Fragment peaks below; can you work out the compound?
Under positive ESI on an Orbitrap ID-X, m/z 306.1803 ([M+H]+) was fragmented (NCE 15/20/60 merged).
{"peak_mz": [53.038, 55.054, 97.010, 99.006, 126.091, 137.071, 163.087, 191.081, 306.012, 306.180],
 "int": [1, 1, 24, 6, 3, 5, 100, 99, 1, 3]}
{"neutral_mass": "305.1739", "precursor_ion": "C16H24N3O3+", "fragments": "191.081 C10H11N2O2+; 163.087 C9H11N2O+; 137.071 C7H9N2O+", "formula": "C16H23N3O3", "rdbe": "7", "groups": "amide", "smiles": "CC(C(=O)NCC1CCOCC1)n1nc2c(cc1=O)CCC2"}
